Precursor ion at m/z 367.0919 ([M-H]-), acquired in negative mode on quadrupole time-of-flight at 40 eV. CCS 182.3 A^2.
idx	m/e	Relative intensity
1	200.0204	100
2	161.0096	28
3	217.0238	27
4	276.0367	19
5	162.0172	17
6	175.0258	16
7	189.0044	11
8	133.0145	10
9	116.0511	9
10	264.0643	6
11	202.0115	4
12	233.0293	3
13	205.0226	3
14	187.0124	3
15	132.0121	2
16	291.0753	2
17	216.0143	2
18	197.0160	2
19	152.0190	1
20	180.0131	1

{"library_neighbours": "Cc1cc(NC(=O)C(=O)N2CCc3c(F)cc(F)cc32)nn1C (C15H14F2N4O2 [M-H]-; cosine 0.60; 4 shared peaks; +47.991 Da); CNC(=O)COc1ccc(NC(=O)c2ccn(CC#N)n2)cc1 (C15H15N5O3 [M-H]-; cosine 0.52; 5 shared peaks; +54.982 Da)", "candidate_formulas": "C14H16F4N2O5 (-1.0 ppm), C17H15F3N2O4 (+2.1 ppm), C17H18ClF5O (+6.9 ppm); 137 CHNOPSFCl formulas within 10 ppm", "formula": "C17H15F3N2O4", "precursor_ion": "C17H14F3N2O4-", "fragments": "276.0367 C10H7F3N2O4-; 217.0238 C8H4F3N2O2-; 200.0204 C8H3F3N2O-; 189.0044 C7H2F3NO2-; 162.0172 C6H3F3NO-; 161.0096 C6H2F3NO-; 133.0145 C5H2F3N-; 116.0511 C8H6N-", "groups": "ester; amide; methoxy; benzene ring; pyridine; trifluoromethyl", "smiles": "COC(=O)C(Cc1ccccc1)NC(=O)c1ccc(C(F)(F)F)[nH]c1=O", "name": "methyl (2S)-2-{[2-oxo-6-(trifluoromethyl)-1,2-dihydropyridin-3-yl]formamido}-3-phenylpropanoate"}
